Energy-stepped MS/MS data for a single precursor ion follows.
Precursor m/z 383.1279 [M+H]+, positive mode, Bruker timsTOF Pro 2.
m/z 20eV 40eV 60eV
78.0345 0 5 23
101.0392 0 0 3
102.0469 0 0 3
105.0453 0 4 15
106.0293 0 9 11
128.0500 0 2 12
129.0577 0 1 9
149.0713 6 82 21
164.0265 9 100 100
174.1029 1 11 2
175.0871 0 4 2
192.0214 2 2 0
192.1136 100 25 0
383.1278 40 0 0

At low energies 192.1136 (C10H14N3O+) dominates the spectrum; 164.0265 (C9H7ClN+) does so at high energies.
Product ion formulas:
192.1136 C10H14N3O+, 174.1029 C10H12N3+, 164.0265 C9H7ClN+, 149.0713 C8H9N2O+, 128.0500 C9H6N+, 106.0293 C6H4NO+, 105.0453 C6H5N2+, 78.0345 C5H4N+
From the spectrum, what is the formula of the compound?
C20H19ClN4O2
Proposed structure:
O=C(Cc1c[nH]c2cccc(Cl)c12)N1CCN(C(=O)c2ccccn2)CC1
